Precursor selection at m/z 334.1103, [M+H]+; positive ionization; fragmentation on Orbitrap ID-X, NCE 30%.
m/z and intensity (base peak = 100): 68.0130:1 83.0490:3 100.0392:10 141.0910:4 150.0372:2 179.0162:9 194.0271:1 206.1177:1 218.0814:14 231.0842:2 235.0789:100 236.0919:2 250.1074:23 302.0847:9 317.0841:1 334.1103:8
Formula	C17H19NO4S
Smiles	C(=O)(OC)C1=C(N)OC2=C(C(=O)CC(C)(C)C2)C1c1cccs1
